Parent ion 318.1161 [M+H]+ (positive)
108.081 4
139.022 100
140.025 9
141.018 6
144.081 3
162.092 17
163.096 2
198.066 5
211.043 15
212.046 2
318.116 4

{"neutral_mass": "317.1086", "formula": "C17H19NO3S", "groups": "amide, sulfone, benzene ring", "smiles": "Cc1ccc(S(=O)(=O)CCC(=O)Nc2ccccc2C)cc1", "name": "3-(4-methylbenzenesulfonyl)-N-(2-methylphenyl)propanamide", "instrument": "Bruker timsTOF Pro 2", "collision_energy": "20 eV", "ccs": "175.6"}
